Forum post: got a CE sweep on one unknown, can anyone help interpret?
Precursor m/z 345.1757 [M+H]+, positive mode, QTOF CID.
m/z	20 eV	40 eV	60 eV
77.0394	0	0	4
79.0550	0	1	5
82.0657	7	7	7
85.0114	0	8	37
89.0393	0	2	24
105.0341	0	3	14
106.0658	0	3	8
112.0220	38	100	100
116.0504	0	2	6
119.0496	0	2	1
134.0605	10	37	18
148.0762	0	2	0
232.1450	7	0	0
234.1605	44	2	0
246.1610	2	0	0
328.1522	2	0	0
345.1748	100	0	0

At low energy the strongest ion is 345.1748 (C18H25N4OS+), but at high energy 112.0220 (C5H6NS+) outgrows it.
fragments	234.1605 C13H20N3O+; 134.0605 C8H8NO+; 112.0220 C5H6NS+; 105.0341 C7H5O+; 89.0393 C7H5+
formula	C18H24N4OS
smiles	Cc1ncsc1CN(CC1CCNC1)C(=O)c1ccc(CN)cc1
